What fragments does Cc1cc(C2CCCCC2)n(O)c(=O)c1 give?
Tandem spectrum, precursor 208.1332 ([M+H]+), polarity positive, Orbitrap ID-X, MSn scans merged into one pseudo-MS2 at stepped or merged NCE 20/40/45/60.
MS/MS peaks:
             Peak m/z    relative abundance
              208.133                   100
              136.075                    36
              162.091                    14
               91.054                    13
               94.065                    13
               53.038                    11
               55.054                    10
              117.057                     9
              123.068                     9
              118.065                     6
               81.070                     6
               65.038                     5
              162.128                     5
               80.049                     5
              147.068                     4
               79.054                     4
